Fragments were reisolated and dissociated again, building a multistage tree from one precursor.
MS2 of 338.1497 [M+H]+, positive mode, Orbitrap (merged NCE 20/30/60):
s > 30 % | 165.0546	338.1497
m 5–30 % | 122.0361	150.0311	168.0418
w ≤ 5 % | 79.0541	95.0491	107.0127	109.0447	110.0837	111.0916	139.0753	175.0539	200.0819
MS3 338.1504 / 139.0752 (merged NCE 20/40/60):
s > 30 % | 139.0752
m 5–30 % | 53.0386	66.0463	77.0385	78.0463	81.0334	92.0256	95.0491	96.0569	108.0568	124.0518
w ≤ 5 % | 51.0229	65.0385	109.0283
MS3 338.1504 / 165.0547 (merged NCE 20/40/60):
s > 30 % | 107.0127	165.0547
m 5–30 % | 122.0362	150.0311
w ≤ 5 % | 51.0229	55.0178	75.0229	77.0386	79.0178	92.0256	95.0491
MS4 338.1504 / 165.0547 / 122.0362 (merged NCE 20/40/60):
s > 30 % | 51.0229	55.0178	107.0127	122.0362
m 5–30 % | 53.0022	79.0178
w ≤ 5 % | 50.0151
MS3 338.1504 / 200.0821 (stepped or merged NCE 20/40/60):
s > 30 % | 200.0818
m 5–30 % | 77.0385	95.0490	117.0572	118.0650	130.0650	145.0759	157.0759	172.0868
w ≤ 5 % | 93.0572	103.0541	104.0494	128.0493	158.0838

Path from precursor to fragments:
C19H20N3O3+, minus C11H9N3O gives C8H11O2+
C19H20N3O3+, minus C10H11N3 gives C9H9O3+, minus C2H3O gives C7H6O2+
C19H20N3O3+, minus C8H10O2 gives C11H10N3O+
Determine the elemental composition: C19H19N3O3
Structure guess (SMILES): COc1cccc(OC)c1C(=O)Nc1cnn(-c2ccccc2)c1C
